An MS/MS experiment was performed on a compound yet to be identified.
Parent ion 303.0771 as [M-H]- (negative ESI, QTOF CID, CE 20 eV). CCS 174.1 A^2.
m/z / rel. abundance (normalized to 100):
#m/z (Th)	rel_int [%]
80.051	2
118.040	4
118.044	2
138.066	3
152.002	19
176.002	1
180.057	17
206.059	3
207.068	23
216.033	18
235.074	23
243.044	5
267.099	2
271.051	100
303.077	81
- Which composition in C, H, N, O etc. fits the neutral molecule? C13H13ClN6O
- Give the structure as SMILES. COC1CN(c2ncc(C#N)cc2Cl)CC1c1c[nH]nn1
